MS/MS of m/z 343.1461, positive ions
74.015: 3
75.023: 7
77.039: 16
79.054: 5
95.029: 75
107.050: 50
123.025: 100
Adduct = [M+H]+
Neutral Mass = 342.1380
Formula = C19H19FN2O3
Diagnostic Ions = 77.039 = phenyl
Smiles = O=C(Cc1cccc(O)c1)N1CCN(C(=O)c2ccc(F)cc2)CC1
Instrument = Bruker timsTOF Pro 2
Collision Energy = 60 eV
Ccs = 183.3
